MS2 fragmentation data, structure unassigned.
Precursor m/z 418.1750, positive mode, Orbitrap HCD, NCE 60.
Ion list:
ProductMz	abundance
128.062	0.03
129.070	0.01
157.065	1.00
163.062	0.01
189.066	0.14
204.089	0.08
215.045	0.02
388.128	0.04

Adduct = [M+H]+
Neutral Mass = 417.1689
Precursor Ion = C24H24N3O4+
Fragments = 388.128 C22H18N3O4+; 204.089 C11H12N2O2+; 157.065 C11H9O+
Formula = C24H23N3O4
Rdbe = 15
Groups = amide, methoxy, benzene ring, furan, pyrazole
Smiles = COc1ccc(OC)c(-c2cc(C(=O)NCc3ccc(-c4ccoc4)cc3)n(C)n2)c1
